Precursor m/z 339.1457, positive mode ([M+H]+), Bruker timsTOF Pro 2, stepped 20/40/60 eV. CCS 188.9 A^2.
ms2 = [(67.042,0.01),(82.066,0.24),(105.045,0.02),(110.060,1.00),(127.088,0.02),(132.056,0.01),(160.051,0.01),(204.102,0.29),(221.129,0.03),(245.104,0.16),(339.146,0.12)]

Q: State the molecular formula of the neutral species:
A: C18H18N4O3
Q: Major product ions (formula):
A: 245.104 C12H13N4O2+; 221.129 C12H17N2O2+; 204.102 C12H14NO2+; 110.060 C6H8NO+; 82.066 C5H8N+
Q: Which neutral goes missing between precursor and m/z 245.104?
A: C6H6O
Q: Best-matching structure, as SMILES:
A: N#Cc1c[nH]c(C(=O)NC2CC(=O)N(CCOc3ccccc3)C2)c1
